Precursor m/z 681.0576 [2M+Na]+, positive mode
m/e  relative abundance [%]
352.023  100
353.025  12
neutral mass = 329.0334
formula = C13H13Cl2N3O3
precursor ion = C26H26Cl4N6NaO6+
instrument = Bruker timsTOF Pro 2
collision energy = stepped 20/40/60 eV
ccs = 226.6
